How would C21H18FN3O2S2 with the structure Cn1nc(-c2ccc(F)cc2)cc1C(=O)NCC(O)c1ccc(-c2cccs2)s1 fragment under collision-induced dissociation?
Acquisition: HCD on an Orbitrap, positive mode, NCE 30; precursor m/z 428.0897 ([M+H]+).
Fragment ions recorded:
203.061 [100] C11H8FN2O+
410.078 [89] C21H17FN3OS2+
209.009 [29] C10H9OS2+
428.089 [25] C21H19FN3O2S2+
234.004 [16] C11H8NOS2+
244.088 [10] C13H11FN3O+
192.977 [10] C9H5OS2+
177.082 [9] C10H10FN2+
393.052 [5] C21H14FN2OS2+
367.073 [3]
